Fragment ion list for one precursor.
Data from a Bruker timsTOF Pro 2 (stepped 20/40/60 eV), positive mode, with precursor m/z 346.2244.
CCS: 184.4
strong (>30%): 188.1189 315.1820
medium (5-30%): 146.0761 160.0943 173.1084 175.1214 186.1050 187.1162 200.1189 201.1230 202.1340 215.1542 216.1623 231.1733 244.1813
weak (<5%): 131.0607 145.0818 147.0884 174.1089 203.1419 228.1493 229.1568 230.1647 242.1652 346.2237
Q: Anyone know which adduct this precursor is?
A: [M+H]+
Q: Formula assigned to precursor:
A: C18H28N5O2+
Q: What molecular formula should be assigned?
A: C18H27N5O2
Q: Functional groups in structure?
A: amide, aniline nitrogen, urea, benzene ring, pyrrolidine
Q: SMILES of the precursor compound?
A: CNC(=O)NC(=O)CNc1c(N2CCCC2)cccc1N1CCCC1
